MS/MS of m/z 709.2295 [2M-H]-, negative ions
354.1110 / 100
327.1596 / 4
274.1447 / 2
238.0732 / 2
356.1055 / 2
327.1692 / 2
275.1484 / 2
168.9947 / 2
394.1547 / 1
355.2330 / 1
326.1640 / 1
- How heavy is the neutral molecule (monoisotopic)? 355.1187
- Formula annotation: C17H22ClNO5
- Can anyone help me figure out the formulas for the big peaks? 354.1110 C17H21ClNO5-
- Substructures: carboxylic acid, secondary amine, benzene ring, aryl chloride
- Annotation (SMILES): O=C(O)CC1(NCc2cc(Cl)c3c(c2)OCCCO3)CCOCC1
- MS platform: Bruker timsTOF Pro 2
- Energy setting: 20/40/60 eV combined
- Collision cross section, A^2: 250.3
